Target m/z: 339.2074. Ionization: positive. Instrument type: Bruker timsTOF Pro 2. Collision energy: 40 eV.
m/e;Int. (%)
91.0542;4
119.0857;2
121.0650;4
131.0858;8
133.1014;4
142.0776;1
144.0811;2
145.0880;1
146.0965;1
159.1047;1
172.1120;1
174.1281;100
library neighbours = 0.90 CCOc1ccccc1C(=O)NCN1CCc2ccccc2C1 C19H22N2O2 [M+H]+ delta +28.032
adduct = [M+H]+
formula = C21H26N2O2
fragments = 174.1281 C12H16N+, 133.1014 C10H13+, 131.0858 C10H11+, 121.0650 C8H9O+, 91.0542 C7H7+
groups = amide, methoxy, tertiary amine, benzene ring
smiles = COc1ccccc1CNC(=O)C(C)N1CCc2cc(C)ccc2C1
name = N-[(2-methoxyphenyl)methyl]-2-(6-methyl-1,2,3,4-tetrahydroisoquinolin-2-yl)propanamide
